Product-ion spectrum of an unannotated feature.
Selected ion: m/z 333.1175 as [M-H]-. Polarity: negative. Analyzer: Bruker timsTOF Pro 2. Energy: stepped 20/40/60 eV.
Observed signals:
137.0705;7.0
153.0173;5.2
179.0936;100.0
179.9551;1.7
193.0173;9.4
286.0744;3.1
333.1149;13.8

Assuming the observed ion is [M-H]-, M is 333.1175 + 1.0073 = 334.1248 Da.
Taking C16H16F2N4O2 from the 68 candidates at 10 ppm (+1.9 ppm error, RDBE 10).
MS2 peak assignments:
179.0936 C8H11N4O-, loss of C8H4F2O
153.0173 C8H3F2O-, loss of C8H12N4O
137.0705 C7H9N2O-, loss of C9H6F2N2O
Best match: Nc1nc(O)cc(C2CCN(C(=O)Cc3cccc(F)c3F)C2)n1 [C16H16F2N4O2]
